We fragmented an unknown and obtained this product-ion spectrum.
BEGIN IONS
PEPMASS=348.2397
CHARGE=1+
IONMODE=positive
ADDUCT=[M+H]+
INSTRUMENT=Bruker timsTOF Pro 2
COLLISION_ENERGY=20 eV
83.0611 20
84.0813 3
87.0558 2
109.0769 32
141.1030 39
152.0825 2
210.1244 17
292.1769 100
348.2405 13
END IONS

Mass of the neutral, [M+H]+ basis: 348.2397 - 1.0073 = 347.2324 Da
Elemental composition C18H29N5O2 (+0.9 ppm, RDBE 7), picked from 12 formulas within 10 ppm.
Fragment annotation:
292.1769 C14H22N5O2+, loss of butene (C4H8)
210.1244 C10H16N3O2+, loss of C8H14N2
141.1030 C7H13N2O+, loss of C11H17N3O
109.0769 C6H9N2+, loss of C12H21N3O2
83.0611 C4H7N2+, loss of C14H23N3O2
Here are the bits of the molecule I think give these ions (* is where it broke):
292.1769 *N1CN(C(=O)NC(C)c2cn(C(C)(C)C)nc2C)CC1=O
210.1244 *C(C)NC(=O)N1CC(=O)N(CC2CC2)C1
141.1030 *N1CC(=O)N(CC2CC2)C1
109.0769 *C(C)c1cn(*)nc1C
The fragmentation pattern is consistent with Cc1nn(C(C)(C)C)cc1C(C)NC(=O)N1CC(=O)N(CC2CC2)C1, formula C18H29N5O2.
